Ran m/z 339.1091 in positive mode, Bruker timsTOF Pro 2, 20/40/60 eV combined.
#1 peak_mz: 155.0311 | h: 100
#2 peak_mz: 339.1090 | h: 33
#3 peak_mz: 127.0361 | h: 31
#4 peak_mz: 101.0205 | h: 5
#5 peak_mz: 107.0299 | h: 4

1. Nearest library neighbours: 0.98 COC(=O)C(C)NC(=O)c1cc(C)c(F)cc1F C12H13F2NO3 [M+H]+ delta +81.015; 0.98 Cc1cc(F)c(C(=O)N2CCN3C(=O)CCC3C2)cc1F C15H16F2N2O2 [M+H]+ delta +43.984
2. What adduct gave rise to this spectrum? [M+H]+
3. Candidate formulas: C15H16F2N4OS (+1.6 ppm), C11H20Cl2N6O2 (-1.9 ppm), C9H19Cl2F3N6 (+5.3 ppm), C15H13F3N4O2 (+8.2 ppm); 85 CHNOPSFCl formulas within 10 ppm
4. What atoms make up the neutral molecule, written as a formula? C15H16F2N4OS
5. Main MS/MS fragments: 155.0311 C8H5F2O+; 127.0361 C7H5F2+
6. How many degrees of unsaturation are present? 9
7. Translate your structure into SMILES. Cc1nsc(N2CCN(C(=O)c3cc(F)c(C)cc3F)CC2)n1
